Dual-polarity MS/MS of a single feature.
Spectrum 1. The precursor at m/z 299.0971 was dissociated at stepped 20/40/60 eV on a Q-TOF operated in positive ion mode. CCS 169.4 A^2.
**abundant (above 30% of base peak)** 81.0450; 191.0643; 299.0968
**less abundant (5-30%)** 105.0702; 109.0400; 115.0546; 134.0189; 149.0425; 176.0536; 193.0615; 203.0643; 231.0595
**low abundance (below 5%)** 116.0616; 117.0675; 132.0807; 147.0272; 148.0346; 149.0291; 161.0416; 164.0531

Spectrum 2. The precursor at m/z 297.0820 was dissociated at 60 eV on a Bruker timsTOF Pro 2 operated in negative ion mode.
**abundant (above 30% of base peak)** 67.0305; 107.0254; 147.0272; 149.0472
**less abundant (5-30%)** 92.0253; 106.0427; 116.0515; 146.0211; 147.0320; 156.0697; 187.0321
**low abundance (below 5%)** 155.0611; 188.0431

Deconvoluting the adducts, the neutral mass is 298.0898 from 299.0971 as [M+H]+; 298.0893 from 297.0820 as [M-H]-.
{"formula": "C15H14N4OS", "fragments": "from the [M+H]+ precursor, 231.0595 C12H11N2OS+; 203.0643 C11H11N2S+; 191.0643 C10H11N2S+; 176.0536 C10H10NS+; 81.0450 C4H5N2+", "smiles": "Cc1ccc(-c2csc(NC(=O)Cn3cccn3)n2)cc1"}
